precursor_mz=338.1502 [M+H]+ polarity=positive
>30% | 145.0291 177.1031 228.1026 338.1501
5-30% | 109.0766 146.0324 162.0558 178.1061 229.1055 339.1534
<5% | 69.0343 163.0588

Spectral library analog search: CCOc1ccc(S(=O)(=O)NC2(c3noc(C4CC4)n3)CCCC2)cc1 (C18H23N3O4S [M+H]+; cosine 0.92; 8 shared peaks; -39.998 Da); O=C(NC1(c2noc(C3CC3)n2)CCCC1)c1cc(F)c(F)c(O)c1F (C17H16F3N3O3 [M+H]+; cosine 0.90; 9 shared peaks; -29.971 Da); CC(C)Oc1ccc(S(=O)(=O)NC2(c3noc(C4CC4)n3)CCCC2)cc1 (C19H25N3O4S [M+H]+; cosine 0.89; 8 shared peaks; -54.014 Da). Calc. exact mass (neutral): 337.1426. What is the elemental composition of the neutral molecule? C19H19N3O3. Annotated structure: O=C(NC1(c2noc(C3CC3)n2)CCCC1)c1coc2ccccc12. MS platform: Bruker timsTOF Pro 2. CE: 20 eV. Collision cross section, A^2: 180.3.
